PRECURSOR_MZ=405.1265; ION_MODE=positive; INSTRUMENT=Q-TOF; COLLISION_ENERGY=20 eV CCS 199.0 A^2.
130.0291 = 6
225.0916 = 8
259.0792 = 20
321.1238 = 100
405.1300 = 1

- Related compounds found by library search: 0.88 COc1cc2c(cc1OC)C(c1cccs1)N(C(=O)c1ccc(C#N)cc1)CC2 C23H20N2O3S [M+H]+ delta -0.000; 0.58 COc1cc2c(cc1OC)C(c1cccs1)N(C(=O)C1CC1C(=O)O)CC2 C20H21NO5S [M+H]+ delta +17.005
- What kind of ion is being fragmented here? [M+H]+
- What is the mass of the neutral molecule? 404.1195
- Possible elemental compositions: C13H18F2N8O3S (+0.4 ppm), C23H20N2O3S (-0.6 ppm), C10H23Cl2FN10S (+0.8 ppm), C14H21ClN6O6 (-4.7 ppm); 192 CHNOPSFCl formulas within 10 ppm
- Molecular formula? C23H20N2O3S
- Sum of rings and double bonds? 15
- Structural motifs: amide; methoxy; nitrile; benzene ring; thiophene
- Predicted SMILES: N#Cc1cccc(C(=O)N2CCc3cc(OC)c(OC)cc3C2c2cccs2)c1
